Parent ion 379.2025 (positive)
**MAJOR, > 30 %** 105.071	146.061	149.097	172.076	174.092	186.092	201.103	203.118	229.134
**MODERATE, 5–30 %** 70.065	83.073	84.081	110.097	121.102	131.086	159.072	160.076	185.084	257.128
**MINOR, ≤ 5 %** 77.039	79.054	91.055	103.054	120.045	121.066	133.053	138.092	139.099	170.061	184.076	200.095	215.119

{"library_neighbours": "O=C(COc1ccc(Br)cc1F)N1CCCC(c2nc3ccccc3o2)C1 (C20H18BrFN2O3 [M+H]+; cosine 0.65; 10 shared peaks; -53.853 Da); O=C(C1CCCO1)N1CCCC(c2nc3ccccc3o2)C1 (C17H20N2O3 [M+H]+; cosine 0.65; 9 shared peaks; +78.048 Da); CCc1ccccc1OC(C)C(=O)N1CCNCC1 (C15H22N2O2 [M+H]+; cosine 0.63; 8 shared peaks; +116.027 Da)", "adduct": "[M+H]+", "candidate_formulas": "C23H26N2O3 (+2.3 ppm), C13H24F2N8O3 (+3.4 ppm), C20H30ClF3O (+4.0 ppm); 62 CHNOPSFCl formulas within 10 ppm", "formula": "C23H26N2O3", "fragments": "201.103 C12H13N2O+, 186.092 C12H12NO+, 149.097 C10H13O+", "smiles": "Cc1cccc(OC(C)C(=O)N2CCCC(c3nc4ccccc4o3)C2)c1C", "instrument": "Bruker timsTOF Pro 2", "collision_energy": "40 eV", "ccs": "186.1"}
